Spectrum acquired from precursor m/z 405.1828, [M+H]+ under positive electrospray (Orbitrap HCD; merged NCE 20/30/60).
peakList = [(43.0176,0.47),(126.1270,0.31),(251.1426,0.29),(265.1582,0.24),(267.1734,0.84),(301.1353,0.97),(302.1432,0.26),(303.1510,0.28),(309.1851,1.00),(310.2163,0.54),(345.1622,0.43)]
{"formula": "C23H29ClO4", "fragments": "345.1622 C21H26ClO2+; 309.1851 C21H25O2+; 303.1510 C19H24ClO+; 302.1432 C19H23ClO+; 301.1353 C19H22ClO+; 267.1734 C19H23O+; 251.1426 C18H19O+; 43.0176 C2H3O+", "groups": "ester, ketone, steroid-type tetracycle", "name": "chlormadinone acetate", "smiles": "CC(=O)OC1(C(C)=O)CCC2C3C=C(Cl)C4=CC(=O)CCC4(C)C3CCC21C"}
